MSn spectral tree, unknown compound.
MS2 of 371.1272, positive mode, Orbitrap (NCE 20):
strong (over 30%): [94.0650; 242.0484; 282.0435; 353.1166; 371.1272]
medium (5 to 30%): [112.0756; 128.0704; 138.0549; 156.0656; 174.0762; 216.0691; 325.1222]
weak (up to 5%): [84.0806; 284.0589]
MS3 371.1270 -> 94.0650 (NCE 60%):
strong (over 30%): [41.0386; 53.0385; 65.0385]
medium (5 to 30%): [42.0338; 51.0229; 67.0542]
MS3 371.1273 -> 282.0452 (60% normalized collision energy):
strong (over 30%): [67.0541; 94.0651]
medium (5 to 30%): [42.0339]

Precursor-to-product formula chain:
C16H23N2O6S+ -(C10H15NO6S)-> C6H8N+
Adduct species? [M+H]+. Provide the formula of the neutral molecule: C16H22N2O6S. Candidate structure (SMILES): Cc1oc(C(=O)N2CCCC(C(=O)O)C2)cc1S(=O)(=O)N1CCCC1.
